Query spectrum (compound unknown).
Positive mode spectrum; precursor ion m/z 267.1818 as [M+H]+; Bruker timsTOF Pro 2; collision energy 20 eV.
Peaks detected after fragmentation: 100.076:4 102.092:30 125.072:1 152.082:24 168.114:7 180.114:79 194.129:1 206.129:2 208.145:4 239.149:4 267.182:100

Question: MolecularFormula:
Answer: C13H22N4O2
Question: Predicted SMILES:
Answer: CCOc1cc(N2CCCN(CCO)CC2)ncn1
